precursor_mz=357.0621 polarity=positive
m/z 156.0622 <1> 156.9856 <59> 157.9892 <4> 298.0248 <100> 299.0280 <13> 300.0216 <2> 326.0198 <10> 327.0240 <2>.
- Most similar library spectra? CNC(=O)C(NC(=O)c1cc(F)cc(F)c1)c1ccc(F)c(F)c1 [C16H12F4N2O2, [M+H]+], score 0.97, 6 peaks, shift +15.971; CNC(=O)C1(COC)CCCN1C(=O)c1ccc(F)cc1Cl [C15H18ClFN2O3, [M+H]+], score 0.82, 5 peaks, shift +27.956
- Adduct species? [M+H]+
- Possible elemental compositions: C10H18FN4O3PS2 (+1.8 ppm), C16H12ClF3N2O2 (+2.5 ppm), C9H17F4N2O4PS (-9.7 ppm); 142 CHNOPSFCl formulas within 10 ppm
- Formula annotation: C16H12ClF3N2O2
- Assigned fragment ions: 326.0198 C15H8ClF3NO2+; 298.0248 C14H8ClF3NO+; 156.9856 C7H3ClFO+
- Compound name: 2-[(4-chloro-2-fluorophenyl)formamido]-2-(3,4-difluorophenyl)-N-methylacetamide
- SMILES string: CNC(=O)C(NC(=O)c1ccc(Cl)cc1F)c1ccc(F)c(F)c1
- Instrument: Bruker timsTOF Pro 2
- CE: 20 eV
